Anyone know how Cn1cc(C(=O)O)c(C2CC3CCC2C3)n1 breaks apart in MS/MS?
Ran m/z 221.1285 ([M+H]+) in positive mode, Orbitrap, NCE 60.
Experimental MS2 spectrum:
67.054:999 95.085:619 55.054:261 139.050:167 93.070:161 83.060:129 135.055:108 123.055:78 65.038:58 91.054:51 111.055:48 133.076:46
